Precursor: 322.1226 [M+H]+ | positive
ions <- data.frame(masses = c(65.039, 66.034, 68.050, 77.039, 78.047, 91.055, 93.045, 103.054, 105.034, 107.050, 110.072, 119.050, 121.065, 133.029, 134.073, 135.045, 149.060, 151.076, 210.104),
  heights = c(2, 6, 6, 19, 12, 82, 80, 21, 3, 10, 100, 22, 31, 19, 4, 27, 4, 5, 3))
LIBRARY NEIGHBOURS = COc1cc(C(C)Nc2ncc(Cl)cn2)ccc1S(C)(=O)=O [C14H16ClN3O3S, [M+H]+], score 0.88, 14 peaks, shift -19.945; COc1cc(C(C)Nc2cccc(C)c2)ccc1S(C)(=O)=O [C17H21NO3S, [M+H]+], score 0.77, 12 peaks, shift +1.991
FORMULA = C15H19N3O3S
PRECURSOR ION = C15H20N3O3S+
DIAGNOSTIC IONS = 91.055 = benzyl/tropylium; 77.039 = phenyl
SMILES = COc1cc(C(C)Nc2nccc(C)n2)ccc1S(C)(=O)=O
INSTRUMENT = Bruker timsTOF Pro 2
COLLISION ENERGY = 60 eV
CCS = 177.9
